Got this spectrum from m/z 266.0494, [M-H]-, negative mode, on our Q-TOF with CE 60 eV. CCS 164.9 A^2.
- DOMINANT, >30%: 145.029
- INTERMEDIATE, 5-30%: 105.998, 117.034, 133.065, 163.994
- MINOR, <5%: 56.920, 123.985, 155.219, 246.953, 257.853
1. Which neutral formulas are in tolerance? C6H12F3NO7 (+0.3 ppm), C10H7F2N5O2 (-0.4 ppm), C12H13NO4S (+0.6 ppm), C13H6FN5O (+3.9 ppm), C8H6F5N5 (+8.8 ppm); 27 CHNOPSFCl formulas within 10 ppm
2. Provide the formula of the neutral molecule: C12H13NO4S
3. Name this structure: 2-oxo-N-(propan-2-yl)-2H-chromene-6-sulfonamide
4. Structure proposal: CC(C)NS(=O)(=O)c1ccc2oc(=O)ccc2c1
